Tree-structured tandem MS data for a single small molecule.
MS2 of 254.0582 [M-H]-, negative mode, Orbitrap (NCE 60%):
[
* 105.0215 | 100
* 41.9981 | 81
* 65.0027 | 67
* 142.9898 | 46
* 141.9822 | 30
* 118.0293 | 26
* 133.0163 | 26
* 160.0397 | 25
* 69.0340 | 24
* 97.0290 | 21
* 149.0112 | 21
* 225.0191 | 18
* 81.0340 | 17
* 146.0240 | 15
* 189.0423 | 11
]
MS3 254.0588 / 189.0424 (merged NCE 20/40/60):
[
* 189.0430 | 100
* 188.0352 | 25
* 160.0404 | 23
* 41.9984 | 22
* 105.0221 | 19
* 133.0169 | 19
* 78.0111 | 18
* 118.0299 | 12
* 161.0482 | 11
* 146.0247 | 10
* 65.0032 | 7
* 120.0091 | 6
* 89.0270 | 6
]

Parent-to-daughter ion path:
C12H13ClNO3-, minus C2H6Cl gives C10H7NO3-
Based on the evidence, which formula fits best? C12H14ClNO3. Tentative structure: CCOc1cc(C(=O)NC2CC2)cc(Cl)c1O. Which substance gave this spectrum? 3-chloro-N-cyclopropyl-5-ethoxy-4-hydroxybenzamide.
